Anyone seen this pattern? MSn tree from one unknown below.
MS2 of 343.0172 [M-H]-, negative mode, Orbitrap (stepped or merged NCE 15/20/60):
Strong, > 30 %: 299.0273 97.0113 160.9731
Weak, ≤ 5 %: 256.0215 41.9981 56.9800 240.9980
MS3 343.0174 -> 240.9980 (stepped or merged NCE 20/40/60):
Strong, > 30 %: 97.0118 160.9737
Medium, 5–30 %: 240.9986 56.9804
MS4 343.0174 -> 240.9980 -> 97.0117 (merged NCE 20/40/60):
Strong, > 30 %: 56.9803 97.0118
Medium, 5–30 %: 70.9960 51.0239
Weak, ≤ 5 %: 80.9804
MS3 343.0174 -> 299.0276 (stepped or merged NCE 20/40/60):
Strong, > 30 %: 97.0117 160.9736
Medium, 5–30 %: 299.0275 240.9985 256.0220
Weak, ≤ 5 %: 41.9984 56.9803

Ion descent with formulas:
C11H11N4O5S2- -(C3H4NO3)-> C8H7N3O2S2- -(C3H2N3O2S)-> C5H5S-
C11H11N4O5S2- -(CO2)-> C10H11N4O3S2-
Q: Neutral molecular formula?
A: C11H12N4O5S2
Q: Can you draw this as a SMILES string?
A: Cc1cc(S(=O)(=O)Nc2cnn(CC(N)=O)c2)sc1C(=O)O
